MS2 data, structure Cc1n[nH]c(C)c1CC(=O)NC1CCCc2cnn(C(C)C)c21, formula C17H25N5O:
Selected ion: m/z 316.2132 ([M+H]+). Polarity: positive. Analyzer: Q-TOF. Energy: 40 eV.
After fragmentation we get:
Large [>30%] | 121.0769 [C7H9N2+]
Medium [5-30%] | 94.0660 [C6H8N+] / 109.0768 [C6H9N2+] / 154.0987 [C7H12N3O+]
Small [<5%] | 137.0719 [C7H9N2O+] / 163.1237 [C10H15N2+]
Collision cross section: 176.3
